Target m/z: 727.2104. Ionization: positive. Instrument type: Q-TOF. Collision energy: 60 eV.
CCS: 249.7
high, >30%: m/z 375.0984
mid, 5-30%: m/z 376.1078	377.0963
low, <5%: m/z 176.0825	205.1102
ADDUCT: [2M+Na]+
FORMULA: C16H18ClFN4O2
PRECURSOR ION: C32H36Cl2F2N8NaO4+
SMILES: Cc1nnc(C2OCCC2CNC(=O)Cc2c(F)cccc2Cl)[nH]1
